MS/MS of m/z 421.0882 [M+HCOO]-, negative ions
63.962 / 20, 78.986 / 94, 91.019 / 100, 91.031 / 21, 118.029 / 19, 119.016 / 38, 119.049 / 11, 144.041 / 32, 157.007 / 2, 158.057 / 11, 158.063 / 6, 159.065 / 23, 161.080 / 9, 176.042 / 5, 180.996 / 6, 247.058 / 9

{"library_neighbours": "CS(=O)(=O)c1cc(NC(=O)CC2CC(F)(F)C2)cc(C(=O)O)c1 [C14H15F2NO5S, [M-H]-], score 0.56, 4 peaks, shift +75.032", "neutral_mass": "376.0904", "formula": "C15H18F2N2O5S", "smiles": "CNC(=O)CC1CS(=O)(=O)CCN1Cc1cccc2c1OC(F)(F)O2", "instrument": "Bruker timsTOF Pro 2", "collision_energy": "60 eV", "ccs": "189.4"}
